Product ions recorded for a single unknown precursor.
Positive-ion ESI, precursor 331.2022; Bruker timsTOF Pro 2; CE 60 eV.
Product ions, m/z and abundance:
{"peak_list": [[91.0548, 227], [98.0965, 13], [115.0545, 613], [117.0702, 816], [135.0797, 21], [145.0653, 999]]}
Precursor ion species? [M+H]+. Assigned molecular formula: C19H26N2O3. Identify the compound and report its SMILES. CN(CC(=O)O)C1CCCN(C(=O)c2ccc3c(c2)CCC3)CC1. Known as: 2-{[1-(2,3-dihydro-1H-indene-5-carbonyl)azepan-4-yl](methyl)amino}acetic acid.
